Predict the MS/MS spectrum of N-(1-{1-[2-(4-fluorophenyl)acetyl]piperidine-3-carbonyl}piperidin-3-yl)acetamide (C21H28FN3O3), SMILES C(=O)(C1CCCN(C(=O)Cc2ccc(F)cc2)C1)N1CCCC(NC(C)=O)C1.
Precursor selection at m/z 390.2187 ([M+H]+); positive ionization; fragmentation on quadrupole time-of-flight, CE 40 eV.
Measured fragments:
mz,intensity,formula
112.0762,999,C6H10NO+
84.0812,638,C5H10N+
143.1183,445,C7H15N2O+
254.1874,311,
220.1139,308,C13H15FNO+
248.1088,128,C14H15FNO2+
109.0452,118,C7H6F+
155.1184,103,C8H15N2O+
